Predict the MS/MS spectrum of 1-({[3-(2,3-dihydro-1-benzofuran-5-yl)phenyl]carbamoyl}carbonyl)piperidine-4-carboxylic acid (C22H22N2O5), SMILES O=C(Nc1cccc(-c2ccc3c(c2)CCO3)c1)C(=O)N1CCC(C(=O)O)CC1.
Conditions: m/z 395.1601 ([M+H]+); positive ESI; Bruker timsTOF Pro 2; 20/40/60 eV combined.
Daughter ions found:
{"mass": [67.0550, 82.0658, 84.0812, 110.0605, 112.0760, 113.0598, 128.0708, 130.0867, 138.0553, 152.0624, 156.0659, 165.0700, 167.0862, 195.0804, 212.1073, 238.0869, 295.1082, 349.1552, 377.1504, 395.1602], "intensity": [8, 3, 28, 33, 13, 2, 28, 3, 7, 4, 100, 3, 3, 14, 4, 5, 3, 36, 12, 16], "annotation": ["C5H7+", "C5H8N+", "C5H10N+", "C6H8NO+", "C6H10NO+", "C6H9O2+", "C6H10NO2+", "C6H12NO2+", "C7H8NO2+", "C12H8+", "C7H10NO3+", "C13H9+", "C13H11+", "C14H11O+", "C14H14NO+", "C15H12NO2+", "C17H15N2O3+", "C21H21N2O3+", "C22H21N2O4+", "C22H23N2O5+"]}
